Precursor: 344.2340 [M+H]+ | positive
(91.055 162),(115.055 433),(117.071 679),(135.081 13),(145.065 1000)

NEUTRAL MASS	343.2260
FORMULA	C20H29N3O2
SMILES	CC(C)(C)NC(=O)N1CCC(NC(=O)c2ccc3c(c2)CCC3)CC1
INSTRUMENT	Bruker timsTOF Pro 2
COLLISION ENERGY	60 eV
CCS	190.9
